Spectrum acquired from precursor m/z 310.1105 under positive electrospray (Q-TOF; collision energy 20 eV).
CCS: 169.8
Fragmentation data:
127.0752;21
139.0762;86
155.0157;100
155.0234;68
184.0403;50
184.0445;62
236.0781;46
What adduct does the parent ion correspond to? [M+H-H2O]+. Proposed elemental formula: C15H21NO5S. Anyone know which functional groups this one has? carboxylic acid; sulfonamide; benzene ring. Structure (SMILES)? Cc1cccc(S(=O)(=O)NCC(C(=O)O)C2CCOCC2)c1.
